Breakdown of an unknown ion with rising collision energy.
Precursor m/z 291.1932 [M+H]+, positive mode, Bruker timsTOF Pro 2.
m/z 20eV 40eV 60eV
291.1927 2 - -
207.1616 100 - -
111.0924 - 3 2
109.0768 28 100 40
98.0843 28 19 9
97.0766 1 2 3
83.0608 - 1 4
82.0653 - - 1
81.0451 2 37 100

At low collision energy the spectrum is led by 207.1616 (C11H19N4+); at high energy, 81.0451 (C4H5N2+) takes over.
Write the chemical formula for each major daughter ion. 207.1616 C11H19N4+; 109.0768 C6H9N2+; 98.0843 C5H10N2+; 81.0451 C4H5N2+
Formula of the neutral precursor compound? C14H22N6O
SMILES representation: C(C)n1nccc1CN1CCN(C)C(c2nc(C)no2)C1
